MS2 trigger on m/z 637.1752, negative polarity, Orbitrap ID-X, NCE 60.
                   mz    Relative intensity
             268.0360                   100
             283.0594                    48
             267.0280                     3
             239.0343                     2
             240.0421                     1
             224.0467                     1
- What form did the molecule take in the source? [M+HCOO]-
- Molecule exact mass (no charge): 592.1792
- Composition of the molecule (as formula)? C28H32O14
- Name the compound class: Phenylpropanoids and polyketides > Isoflavonoids > Isoflavonoid O-glycosides
- Please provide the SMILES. COc1ccc(-c2coc3cc(OC4OC(COC5OC(C)C(O)C(O)C5O)C(O)C(O)C4O)cc(O)c3c2=O)cc1
